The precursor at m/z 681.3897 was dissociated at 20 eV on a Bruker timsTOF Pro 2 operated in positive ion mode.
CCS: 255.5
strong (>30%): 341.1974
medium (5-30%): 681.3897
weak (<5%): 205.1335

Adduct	[2M+H]+
Formula	C19H24N4O2
Smiles	Cc1n[nH]c(C)c1CC(=O)N(C)C1CCN(Cc2ccccc2)C1=O
